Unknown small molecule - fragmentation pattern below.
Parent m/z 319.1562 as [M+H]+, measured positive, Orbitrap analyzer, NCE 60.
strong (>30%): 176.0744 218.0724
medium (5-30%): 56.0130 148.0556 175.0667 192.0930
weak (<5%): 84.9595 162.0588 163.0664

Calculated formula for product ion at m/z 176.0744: C10H9FN2+. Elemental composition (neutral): C16H19FN4O2. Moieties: urea, benzene ring, imidazole, aryl fluoride. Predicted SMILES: CC1(NC(=O)NCc2ccc(-n3ccnc3)c(F)c2)CCOC1.
